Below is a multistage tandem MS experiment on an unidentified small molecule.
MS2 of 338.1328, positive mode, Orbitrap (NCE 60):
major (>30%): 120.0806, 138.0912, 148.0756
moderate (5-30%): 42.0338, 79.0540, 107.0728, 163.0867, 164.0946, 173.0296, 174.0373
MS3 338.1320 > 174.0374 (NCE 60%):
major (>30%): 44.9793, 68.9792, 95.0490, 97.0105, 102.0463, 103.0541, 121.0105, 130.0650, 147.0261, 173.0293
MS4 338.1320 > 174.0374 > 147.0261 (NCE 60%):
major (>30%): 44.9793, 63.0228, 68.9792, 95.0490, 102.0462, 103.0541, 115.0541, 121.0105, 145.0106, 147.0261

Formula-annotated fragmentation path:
C19H20N3OS+ -(C9H12N2O)-> C10H8NS+ -(CHN)-> C9H7S+
Q: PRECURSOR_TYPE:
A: [M+H]+
Q: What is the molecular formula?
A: C19H19N3OS
Q: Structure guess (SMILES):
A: CN(C)c1cccc(C(=O)NCc2cncc(-c3cccs3)c2)c1
